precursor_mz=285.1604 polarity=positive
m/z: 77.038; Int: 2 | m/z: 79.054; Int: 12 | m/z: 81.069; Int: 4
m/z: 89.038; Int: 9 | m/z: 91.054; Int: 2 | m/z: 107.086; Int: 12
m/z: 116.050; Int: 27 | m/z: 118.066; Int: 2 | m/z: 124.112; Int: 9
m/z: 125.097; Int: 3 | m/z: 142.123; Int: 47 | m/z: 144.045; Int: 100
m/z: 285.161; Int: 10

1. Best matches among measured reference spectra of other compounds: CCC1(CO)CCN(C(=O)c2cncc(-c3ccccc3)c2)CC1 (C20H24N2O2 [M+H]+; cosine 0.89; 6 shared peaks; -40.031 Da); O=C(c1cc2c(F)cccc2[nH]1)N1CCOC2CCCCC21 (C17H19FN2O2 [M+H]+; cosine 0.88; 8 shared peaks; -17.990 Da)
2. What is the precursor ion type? [M+H]+
3. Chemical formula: C17H20N2O2
4. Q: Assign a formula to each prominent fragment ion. 144.045 C9H6NO+; 142.123 C8H16NO+; 116.050 C8H6N+; 107.086 C8H11+; 79.054 C6H7+
5. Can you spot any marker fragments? 77.038 = phenyl
6. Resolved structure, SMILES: c1cccc2c(C(=O)NC3C4CCC(C4)C3CO)c[nH]c12
7. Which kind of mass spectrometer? Bruker timsTOF Pro 2
8. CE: stepped 20/40/60 eV
9. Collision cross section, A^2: 167.2
